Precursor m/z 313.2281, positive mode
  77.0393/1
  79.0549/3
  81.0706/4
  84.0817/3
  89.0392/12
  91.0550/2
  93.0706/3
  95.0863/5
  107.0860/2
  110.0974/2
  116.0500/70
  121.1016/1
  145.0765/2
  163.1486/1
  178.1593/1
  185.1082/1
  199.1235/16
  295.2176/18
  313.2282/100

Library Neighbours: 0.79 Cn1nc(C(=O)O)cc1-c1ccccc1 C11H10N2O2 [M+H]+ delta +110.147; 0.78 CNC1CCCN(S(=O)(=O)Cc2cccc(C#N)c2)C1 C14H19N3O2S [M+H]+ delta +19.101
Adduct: [M+H]+
Candidate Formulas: C12H30ClFN6 (+1.2 ppm), C20H28N2O (+2.1 ppm), C13H25FN8 (+7.1 ppm), C17H32N2OS (-8.7 ppm); 12 CHNOPSFCl formulas within 10 ppm
Formula: C20H28N2O
Precursor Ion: C20H29N2O+
Diagnostic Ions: 84.0817 = tetrahydropyridinium (piperidine type)
Groups: alcohol, tertiary amine, nitrile, benzene ring, piperidine
Smiles: CC1CCC(O)C(C2CCCCN2Cc2ccc(C#N)cc2)C1
Instrument: Bruker timsTOF Pro 2
Collision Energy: 20/40/60 eV combined
Ccs: 179.2
